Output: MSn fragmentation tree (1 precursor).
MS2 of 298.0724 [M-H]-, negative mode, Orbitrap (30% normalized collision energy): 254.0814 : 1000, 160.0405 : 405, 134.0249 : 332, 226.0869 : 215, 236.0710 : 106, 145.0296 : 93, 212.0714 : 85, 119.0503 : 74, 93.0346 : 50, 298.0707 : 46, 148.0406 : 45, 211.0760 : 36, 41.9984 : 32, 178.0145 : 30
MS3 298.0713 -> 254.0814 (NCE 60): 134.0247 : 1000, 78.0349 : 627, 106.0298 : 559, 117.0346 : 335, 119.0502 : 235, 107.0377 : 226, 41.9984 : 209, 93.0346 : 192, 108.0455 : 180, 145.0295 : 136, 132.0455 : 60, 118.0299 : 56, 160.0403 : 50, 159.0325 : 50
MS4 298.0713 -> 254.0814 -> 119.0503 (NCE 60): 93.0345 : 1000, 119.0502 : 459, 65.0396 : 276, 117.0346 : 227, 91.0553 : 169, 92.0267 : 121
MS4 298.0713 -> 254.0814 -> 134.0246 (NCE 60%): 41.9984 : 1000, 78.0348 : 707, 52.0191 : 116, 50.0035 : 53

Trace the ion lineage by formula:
C16H12NO5- -(CO2)-> C15H12NO3- -(C7H5NO2)-> C8H7O-
C16H12NO5- -(CO2)-> C15H12NO3- -(C8H8O)-> C7H4NO2-
Assigned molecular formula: C16H13NO5. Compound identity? Avenanthramide A. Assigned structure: O=C(C=Cc1ccc(O)cc1)Nc1ccc(O)cc1C(=O)O.
